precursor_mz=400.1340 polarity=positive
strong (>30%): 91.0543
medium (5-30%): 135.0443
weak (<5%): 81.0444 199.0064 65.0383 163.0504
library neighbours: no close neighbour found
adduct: [M+H]+
candidate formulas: C9H24ClF2N7O4S (0.0 ppm), C20H21N3O4S (+3.6 ppm), C9H18F5N7O5 (-5.6 ppm), C17H17N7O5 (-6.0 ppm); 149 CHNOPSFCl formulas within 10 ppm
formula: C20H21N3O4S
diagnostic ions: 91.0543 = benzyl/tropylium
smiles: COC(=O)c1cccc(S(=O)(=O)N(C)Cc2cnn(Cc3ccccc3)c2)c1
name: methyl 3-{[(1-benzyl-1H-pyrazol-4-yl)methyl](methyl)sulfamoyl}benzoate
instrument: Bruker timsTOF Pro 2
collision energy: 40 eV
ccs: 189.6
